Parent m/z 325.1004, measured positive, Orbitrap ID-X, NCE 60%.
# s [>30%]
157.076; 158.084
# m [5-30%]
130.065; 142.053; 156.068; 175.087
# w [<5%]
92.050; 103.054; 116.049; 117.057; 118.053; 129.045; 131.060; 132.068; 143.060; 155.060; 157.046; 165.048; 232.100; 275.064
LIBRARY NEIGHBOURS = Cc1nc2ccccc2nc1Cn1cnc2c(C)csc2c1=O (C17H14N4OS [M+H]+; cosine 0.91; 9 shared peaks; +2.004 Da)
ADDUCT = [M+H]+
FORMULA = C18H16N2O2S
FRAGMENTS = 158.084 C10H10N2+, 157.076 C10H9N2+, 156.068 C10H8N2+, 142.053 C9H6N2+
RDBE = 12
SMILES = c1cccc2nc(C)c(CSc3ccccc3C(=O)OC)nc12
NAME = methyl 2-{[(3-methylquinoxalin-2-yl)methyl]sulfanyl}benzoate
